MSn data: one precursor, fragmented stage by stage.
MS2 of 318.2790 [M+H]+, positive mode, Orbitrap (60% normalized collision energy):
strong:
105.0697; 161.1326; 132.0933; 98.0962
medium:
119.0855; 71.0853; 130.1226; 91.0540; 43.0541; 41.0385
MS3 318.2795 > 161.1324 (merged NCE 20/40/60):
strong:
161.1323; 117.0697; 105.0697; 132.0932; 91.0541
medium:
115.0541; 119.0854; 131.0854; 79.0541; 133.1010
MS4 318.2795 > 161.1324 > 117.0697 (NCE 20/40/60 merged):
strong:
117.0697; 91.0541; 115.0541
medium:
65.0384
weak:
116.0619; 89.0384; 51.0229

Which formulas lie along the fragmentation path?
C21H36NO+ -(C9H19NO)-> C12H17+ -(C3H8)-> C9H9+
{"formula": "C21H35NO", "smiles": "CCC(C)(C)c1ccc(CC(C)CN2CC(C)OC(C)C2)cc1", "name": "Amorolfine"}
